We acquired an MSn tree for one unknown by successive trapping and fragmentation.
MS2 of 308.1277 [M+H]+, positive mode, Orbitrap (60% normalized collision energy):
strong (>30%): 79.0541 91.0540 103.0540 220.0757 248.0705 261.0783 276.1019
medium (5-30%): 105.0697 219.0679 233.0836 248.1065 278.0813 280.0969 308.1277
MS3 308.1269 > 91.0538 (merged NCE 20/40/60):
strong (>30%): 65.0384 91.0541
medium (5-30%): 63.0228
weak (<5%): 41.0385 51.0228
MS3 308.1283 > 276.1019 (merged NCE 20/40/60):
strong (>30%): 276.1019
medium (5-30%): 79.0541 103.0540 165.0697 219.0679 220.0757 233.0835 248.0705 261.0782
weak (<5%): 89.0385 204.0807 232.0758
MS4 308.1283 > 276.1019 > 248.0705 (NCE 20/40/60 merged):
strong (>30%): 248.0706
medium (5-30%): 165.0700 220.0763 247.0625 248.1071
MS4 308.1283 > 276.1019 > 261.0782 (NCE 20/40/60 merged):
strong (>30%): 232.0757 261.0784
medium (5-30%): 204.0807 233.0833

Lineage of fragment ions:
C19H18NO3+ -(C12H11NO3)-> C7H7+
C19H18NO3+ -(CH4O)-> C18H14NO2+ -(C2H4)-> C16H10NO2+
C19H18NO3+ -(CH4O)-> C18H14NO2+ -(CH3)-> C17H11NO2+
Question: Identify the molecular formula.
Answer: C19H17NO3
Question: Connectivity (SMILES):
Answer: CCc1ccc(-n2cc(C(=O)OC)c3ccccc3c2=O)cc1
